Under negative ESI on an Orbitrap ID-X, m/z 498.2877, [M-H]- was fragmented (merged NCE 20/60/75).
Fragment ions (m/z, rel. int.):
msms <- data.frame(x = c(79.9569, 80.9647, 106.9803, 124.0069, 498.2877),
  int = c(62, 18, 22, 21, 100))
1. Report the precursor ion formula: C26H44NO6S-
2. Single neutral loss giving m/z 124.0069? C24H38O3
3. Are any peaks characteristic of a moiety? 124.0069 = taurine; 79.9569 = SO3 radical anion
4. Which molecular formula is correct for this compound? C26H45NO6S
5. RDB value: 5
6. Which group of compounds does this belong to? Lipids and lipid-like molecules > Steroids and steroid derivatives > Bile acids, alcohols and derivatives
7. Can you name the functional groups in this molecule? amide, alcohol, sulfonic acid, steroid-type tetracycle
8. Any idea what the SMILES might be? CC(CCC(=O)NCCS(=O)(=O)O)C1CCC2C3CCC4CC(O)CCC4(C)C3CC(O)C12C
9. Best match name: Taurodeoxycholic acid
